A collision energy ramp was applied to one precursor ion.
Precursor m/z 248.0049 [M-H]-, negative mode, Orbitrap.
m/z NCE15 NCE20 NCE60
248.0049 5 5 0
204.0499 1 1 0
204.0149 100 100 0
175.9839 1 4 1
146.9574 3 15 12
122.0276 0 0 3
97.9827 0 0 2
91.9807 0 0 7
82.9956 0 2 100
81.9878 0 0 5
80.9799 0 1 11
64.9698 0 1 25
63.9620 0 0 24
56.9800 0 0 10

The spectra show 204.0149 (C7H10NO2S2-) as the strongest signal at low energy, with 82.9956 (C4H3S-) taking its place at high energy.
{"formula": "C8H11NO4S2", "smiles": "CCN(C)S(=O)(=O)c1csc(C(=O)O)c1"}
